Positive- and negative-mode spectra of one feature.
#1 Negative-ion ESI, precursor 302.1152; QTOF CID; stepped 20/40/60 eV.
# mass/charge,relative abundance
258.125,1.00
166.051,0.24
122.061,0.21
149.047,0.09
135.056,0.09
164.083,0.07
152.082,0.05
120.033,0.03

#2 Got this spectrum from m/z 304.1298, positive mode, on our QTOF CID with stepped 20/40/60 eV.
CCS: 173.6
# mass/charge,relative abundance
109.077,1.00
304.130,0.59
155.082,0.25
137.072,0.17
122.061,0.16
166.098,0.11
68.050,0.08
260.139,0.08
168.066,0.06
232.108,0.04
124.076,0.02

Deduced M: 303.1225 from 302.1152 as [M-H]-, 303.1225 from 304.1298 as [M+H]+.
Formula	C15H17N3O4
Fragments	from the [M-H]- precursor, 258.125 C14H16N3O2-, 166.051 C8H8NO3-, 149.047 C8H7NO2-, 135.056 C7H7N2O-, 122.061 C7H8NO-
Smiles	Cc1nn(C)cc1CC(=O)N1CCc2occc2C1C(=O)O
